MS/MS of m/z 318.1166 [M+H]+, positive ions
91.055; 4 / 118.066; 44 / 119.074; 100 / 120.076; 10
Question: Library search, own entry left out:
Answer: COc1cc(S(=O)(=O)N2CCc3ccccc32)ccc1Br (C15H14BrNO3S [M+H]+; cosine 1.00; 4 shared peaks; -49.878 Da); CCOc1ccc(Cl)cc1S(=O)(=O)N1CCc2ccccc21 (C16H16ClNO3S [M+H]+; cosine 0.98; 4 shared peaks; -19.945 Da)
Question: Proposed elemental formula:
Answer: C17H19NO3S
Question: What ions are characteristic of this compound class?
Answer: 91.055 = benzyl/tropylium
Question: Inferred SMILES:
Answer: CCOc1ccc(S(=O)(=O)N2CCc3ccccc32)cc1C
Question: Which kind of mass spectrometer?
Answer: Bruker timsTOF Pro 2
Question: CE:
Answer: 40 eV
Question: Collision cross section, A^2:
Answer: 168.9
